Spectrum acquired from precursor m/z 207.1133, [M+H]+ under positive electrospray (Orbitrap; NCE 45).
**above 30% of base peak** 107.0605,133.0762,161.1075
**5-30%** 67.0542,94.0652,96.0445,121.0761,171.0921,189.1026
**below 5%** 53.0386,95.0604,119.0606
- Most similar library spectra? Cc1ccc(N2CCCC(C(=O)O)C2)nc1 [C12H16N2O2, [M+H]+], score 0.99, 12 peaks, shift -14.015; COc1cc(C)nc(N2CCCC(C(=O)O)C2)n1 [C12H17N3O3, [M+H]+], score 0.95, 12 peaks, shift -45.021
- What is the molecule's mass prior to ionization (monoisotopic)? 206.1055
- Formula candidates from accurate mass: C11H14N2O2 (+2.4 ppm), C8H15FN2O3 (-3.1 ppm)
- Provide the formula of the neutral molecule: C11H14N2O2
- Which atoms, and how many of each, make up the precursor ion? C11H15N2O2+
- Determine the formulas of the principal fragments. 161.1075 C10H13N2+, 133.0762 C8H9N2+, 107.0605 C6H7N2+
- Rings/DBs: 6
- What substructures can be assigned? carboxylic acid; pyridine; piperidine
- 2D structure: O=C(O)C1CCCN(c2ccccn2)C1
